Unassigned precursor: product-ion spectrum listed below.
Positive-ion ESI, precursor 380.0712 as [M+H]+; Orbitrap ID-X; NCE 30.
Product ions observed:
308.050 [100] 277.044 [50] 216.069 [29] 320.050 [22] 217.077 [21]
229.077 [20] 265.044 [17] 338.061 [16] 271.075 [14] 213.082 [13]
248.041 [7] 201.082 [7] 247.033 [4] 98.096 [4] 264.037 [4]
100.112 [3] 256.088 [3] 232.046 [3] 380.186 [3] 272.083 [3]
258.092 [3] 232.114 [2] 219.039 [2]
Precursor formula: C16H15FN3O5S+. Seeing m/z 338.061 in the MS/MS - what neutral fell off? C2H2O. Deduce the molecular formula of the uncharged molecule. C16H14FN3O5S. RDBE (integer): 11. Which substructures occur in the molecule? ester, methoxy, sulfonamide, urea, benzene ring, pyridine, aryl fluoride. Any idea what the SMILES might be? COC(=O)CN1C(=O)N(c2ccc(C)c(F)c2)c2ncccc2S1(=O)=O.
